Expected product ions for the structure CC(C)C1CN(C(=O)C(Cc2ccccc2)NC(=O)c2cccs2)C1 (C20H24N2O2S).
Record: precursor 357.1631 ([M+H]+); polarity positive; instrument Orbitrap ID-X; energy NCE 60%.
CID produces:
ProductMz    Height
55.0540      88
83.0852      21
100.1117     249
110.9895     999
